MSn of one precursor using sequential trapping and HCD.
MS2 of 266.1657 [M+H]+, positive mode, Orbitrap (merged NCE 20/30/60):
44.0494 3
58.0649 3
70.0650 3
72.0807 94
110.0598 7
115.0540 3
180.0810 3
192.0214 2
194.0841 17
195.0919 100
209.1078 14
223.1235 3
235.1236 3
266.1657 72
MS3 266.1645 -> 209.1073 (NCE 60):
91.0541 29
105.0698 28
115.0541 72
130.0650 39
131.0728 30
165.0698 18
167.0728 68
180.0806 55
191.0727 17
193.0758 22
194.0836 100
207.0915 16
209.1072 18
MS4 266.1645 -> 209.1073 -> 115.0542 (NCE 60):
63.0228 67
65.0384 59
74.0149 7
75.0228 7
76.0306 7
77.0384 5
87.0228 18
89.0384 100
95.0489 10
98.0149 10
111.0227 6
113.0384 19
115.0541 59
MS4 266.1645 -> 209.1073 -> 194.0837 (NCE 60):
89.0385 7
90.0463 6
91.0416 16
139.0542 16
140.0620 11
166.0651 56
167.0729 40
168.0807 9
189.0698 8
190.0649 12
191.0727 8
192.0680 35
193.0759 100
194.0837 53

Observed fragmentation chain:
C17H20N3+ -(C3H7N)-> C14H13N2+ -(C5H6N2)-> C9H7+
C17H20N3+ -(C3H7N)-> C14H13N2+ -(CH3)-> C13H10N2+
Neutral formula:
C17H19N3
Write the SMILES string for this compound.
CN1CCN2c3ncccc3Cc3ccccc3C2C1
Name:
mirtazapine
